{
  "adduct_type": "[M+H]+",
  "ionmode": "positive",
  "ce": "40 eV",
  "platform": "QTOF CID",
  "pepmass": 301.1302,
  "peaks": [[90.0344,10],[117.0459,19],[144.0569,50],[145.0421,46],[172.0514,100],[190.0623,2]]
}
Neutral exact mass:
300.1222
Formula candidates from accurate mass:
C15H16N4O3 (+2.3 ppm), C13H21N2O4P (-3.2 ppm), C9H18F2N4O5 (-5.3 ppm); 37 CHNOPSFCl formulas within 10 ppm
Elemental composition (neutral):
C15H16N4O3
Can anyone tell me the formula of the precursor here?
C15H17N4O3+
Annotated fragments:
172.0514 C9H6N3O+, 144.0569 C8H6N3+, 90.0344 C6H4N+
Proposed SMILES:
O=C(O)C1CCCN(C(=O)c2cccc(-n3cncn3)c2)C1
